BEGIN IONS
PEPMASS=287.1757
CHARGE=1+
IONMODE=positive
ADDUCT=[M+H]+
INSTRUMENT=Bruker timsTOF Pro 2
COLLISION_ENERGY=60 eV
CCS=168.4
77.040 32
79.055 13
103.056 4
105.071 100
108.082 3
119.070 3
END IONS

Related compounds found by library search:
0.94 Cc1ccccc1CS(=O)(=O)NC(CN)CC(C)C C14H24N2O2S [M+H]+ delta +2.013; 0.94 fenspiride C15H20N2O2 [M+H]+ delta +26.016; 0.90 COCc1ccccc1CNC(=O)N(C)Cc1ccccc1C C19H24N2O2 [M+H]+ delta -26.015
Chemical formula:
C17H22N2O2
Which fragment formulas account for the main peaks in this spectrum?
105.071 C8H9+, 79.055 C6H7+, 77.040 C6H5+
Which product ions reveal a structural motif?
77.040 = phenyl
Identify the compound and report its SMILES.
Cc1cccc(CC(=O)N(CCC#N)C2CCOCC2)c1
Compound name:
N-(2-cyanoethyl)-2-(3-methylphenyl)-N-(oxan-4-yl)acetamide
